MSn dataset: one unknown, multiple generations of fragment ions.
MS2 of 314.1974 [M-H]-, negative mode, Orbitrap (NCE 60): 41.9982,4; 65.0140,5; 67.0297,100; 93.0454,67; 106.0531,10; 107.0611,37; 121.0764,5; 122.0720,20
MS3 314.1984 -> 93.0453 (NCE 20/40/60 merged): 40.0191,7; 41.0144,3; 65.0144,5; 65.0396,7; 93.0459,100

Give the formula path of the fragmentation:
C17H24N5O- -(C12H19N3O)-> C5H5N2-
- What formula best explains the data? C17H25N5O
- Propose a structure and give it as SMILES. OC1CC(Cn2cccn2)CC1NCc1cc(C2CCC2)[nH]n1
